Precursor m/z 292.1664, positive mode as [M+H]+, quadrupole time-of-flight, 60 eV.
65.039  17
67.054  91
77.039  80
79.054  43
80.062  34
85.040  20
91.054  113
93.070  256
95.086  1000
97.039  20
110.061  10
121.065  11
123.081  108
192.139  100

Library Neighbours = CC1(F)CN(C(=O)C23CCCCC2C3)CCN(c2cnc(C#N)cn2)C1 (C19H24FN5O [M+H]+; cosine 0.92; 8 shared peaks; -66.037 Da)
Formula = C15H21N3O3
Smiles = CC(C(=O)NC1COCC1Oc1cn[nH]c1)=C1CCCC1
Name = 2-cyclopentylidene-N-[(3S,4S)-4-(1H-pyrazol-4-yloxy)oxolan-3-yl]propanamide
